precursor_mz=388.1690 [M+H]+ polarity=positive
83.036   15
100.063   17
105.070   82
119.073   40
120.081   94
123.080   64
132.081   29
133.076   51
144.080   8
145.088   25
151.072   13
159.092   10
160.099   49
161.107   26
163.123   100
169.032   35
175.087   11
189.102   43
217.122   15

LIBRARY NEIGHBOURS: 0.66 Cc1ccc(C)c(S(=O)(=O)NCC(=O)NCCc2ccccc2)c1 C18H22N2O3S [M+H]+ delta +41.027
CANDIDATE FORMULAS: C20H25N3O3S (+0.2 ppm), C23H21F4N (+1.8 ppm), C18H30NO4PS (-4.1 ppm), C19H30ClNO3S (-4.6 ppm); 48 CHNOPSFCl formulas within 5 ppm
FORMULA: C20H25N3O3S
FRAGMENTS: 189.102 C11H13N2O+, 169.032 C8H9O2S+, 163.123 C10H15N2+, 160.099 C10H12N2+, 133.076 C8H9N2+, 120.081 C8H10N+, 119.073 C8H9N+, 105.070 C8H9+
SMILES: Cc1ccc(C)c(S(=O)(=O)NCC(=O)N2CCN(c3ccccc3)CC2)c1
INSTRUMENT: Orbitrap ID-X
COLLISION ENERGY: NCE 45
